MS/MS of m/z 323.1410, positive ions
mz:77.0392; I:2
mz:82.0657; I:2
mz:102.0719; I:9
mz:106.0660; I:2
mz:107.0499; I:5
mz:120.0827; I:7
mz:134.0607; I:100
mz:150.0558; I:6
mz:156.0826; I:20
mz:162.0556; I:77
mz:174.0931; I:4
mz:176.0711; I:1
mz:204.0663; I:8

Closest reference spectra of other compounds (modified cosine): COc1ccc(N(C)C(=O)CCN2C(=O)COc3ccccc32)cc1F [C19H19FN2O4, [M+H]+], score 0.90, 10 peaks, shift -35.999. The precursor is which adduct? [M+H]+. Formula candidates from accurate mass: C8H21ClF2N6O3 (+1.7 ppm), C16H19FN2O4 (+2.6 ppm), C11H19F5N2O3 (+6.6 ppm); 47 CHNOPSFCl formulas within 10 ppm. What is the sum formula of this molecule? C16H19FN2O4. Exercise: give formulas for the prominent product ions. 156.0826 C8H11FNO+, 134.0607 C5H9FNO2+, 102.0719 C5H9FN+. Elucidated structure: O=C1COc2ccccc2N1CCC(=O)N1CC(F)CC1CO. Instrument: Bruker timsTOF Pro 2. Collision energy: 40 eV. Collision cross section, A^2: 172.4.
